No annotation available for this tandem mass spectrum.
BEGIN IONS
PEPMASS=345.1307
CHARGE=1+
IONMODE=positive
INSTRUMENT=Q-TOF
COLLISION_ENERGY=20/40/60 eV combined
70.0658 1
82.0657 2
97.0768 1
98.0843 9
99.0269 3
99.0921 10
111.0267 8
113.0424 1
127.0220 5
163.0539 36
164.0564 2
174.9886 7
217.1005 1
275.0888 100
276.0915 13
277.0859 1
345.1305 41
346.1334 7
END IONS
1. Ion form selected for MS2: [M+H]+
2. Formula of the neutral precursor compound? C15H24N2O3S2
3. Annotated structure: Cc1cc(C)c(S(=O)(=O)N2CCCN(C(=O)C(C)C)CC2)s1
